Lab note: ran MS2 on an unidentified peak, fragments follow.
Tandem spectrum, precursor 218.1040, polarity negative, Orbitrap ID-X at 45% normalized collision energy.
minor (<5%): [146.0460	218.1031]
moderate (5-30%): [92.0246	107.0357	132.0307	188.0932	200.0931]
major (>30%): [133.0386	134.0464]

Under [M-H]-, neutral M equals 218.1040 + 1.0073 = 219.1113 Da.
4 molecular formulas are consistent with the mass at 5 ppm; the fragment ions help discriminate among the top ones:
C10H21NS2 -1.2 ppm, 0%
C5H13F4N5 +2.6 ppm, 34%
C9H17NO5 +2.8 ppm, 0%
C10H13N5O -3.3 ppm, 100%
Fragment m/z 200.0931 (C10H10N5-) is derivable from C10H13N5O only; C5H13F4N5 lacks the atoms for it.
Scoring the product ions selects C10H13N5O (mass error -3.3 ppm, RDBE 7).
Product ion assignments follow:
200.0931 C10H10N5-, loss of water (H2O)
188.0932 C9H10N5-, loss of formaldehyde (CH2O)
146.0460 C6H4N5-, loss of C4H8O
134.0464 C5H4N5-, loss of C5H8O; deprotonated adenine
133.0386 C5H3N5-, loss of C5H9O
132.0307 C5H2N5-, loss of C5H10O
What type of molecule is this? Organoheterocyclic compounds / Imidazopyrimidines
Identity: trans-Zeatin, C10H13N5O, structure CC(=CCNc1ncnc2nc[nH]c12)CO.
